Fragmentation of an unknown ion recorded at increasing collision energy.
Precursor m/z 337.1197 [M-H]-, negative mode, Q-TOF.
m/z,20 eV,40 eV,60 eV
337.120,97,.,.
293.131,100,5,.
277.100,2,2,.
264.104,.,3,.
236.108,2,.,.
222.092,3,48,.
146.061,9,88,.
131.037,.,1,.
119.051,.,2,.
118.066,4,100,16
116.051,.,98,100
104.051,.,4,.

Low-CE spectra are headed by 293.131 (C18H17N2O2-); high-CE spectra are headed by 116.051 (C8H6N-).
Q: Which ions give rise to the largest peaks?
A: 293.131 C18H17N2O2-; 222.092 C15H12NO-; 146.061 C9H8NO-; 118.066 C8H8N-; 116.051 C8H6N-
Q: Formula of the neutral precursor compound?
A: C19H18N2O4
Q: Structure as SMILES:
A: CC(=O)NCc1ccc(C(=O)N2CCc3cc(C(=O)O)ccc32)cc1
